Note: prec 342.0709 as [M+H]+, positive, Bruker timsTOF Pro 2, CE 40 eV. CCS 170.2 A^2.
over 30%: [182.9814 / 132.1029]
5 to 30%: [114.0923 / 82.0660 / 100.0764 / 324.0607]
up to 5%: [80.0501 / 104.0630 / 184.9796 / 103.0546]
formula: C15H20BrNO3
groups: amide, alcohol, methoxy, benzene ring, pyrrolidine, aryl bromide
smiles: COC1CC(CO)N(C(=O)Cc2ccc(C)c(Br)c2)C1
